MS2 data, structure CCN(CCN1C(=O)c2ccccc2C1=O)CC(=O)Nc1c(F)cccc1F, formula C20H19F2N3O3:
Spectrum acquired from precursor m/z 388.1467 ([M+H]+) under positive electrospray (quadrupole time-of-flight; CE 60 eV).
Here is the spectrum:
1) mass:174.0555; height:0.92; label:C10H8NO2+
2) mass:147.0446; height:1.00
3) mass:133.0290; height:0.08
4) mass:130.0292; height:0.68; label:C8H4NO+
5) mass:129.0340; height:0.40; label:C9H5O+
6) mass:103.0546; height:0.03
7) mass:102.0342; height:0.07; label:C7H4N+
8) mass:91.0546; height:0.03; label:C7H7+
CCS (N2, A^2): 187.6
